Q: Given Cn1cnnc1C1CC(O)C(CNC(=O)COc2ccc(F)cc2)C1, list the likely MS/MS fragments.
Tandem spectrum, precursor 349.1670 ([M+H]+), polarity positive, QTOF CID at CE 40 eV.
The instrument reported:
Dominant (30-100%): 162.1031
Intermediate (5-30%): 148.0875	110.0717	147.0797	331.1567	125.0402	84.0560	160.0877	179.1298	177.1147
Minor (0-5%): 191.1299	150.1031
CCS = 186.4
